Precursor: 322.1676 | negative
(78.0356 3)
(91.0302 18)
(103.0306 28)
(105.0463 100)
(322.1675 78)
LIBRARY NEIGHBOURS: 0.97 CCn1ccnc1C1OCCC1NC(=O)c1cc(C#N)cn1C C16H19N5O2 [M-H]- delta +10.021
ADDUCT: [M-H]-
NEUTRAL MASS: 323.1746
CANDIDATE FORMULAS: C10H23ClFN9 (-0.1 ppm), C18H21N5O (+0.8 ppm), C13H27FN3O3P (-7.8 ppm), C15H31ClNO2P (-10.0 ppm); 23 CHNOPSFCl formulas within 10 ppm
FORMULA: C18H21N5O
PRECURSOR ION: C18H20N5O-
FRAGMENTS: 105.0463 C6H5N2-, 103.0306 C6H3N2-, 91.0302 C5H3N2-
NAME: 4-cyano-1-methyl-N-{[(2R,3S)-1-methyl-2-(pyridin-3-yl)pyrrolidin-3-yl]methyl}-1H-pyrrole-2-carboxamide
SMILES: CN1CCC(CNC(=O)c2cc(C#N)cn2C)C1c1cccnc1
INSTRUMENT: Bruker timsTOF Pro 2
COLLISION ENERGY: stepped 20/40/60 eV
CCS: 181.4
